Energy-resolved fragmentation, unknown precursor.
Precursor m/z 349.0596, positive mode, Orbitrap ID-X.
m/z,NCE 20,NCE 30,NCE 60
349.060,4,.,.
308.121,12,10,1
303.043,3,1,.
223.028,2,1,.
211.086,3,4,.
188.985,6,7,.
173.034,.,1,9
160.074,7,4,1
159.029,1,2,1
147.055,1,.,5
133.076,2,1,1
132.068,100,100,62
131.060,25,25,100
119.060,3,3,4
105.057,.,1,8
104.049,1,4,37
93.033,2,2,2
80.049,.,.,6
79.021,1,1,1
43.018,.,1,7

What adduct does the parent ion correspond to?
[M+H]+
Formula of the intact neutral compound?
C14H12N4O5S
Proposed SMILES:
Cc1oc(C(=O)O)cc1S(=O)(=O)Nc1ccccc1-n1ccnn1
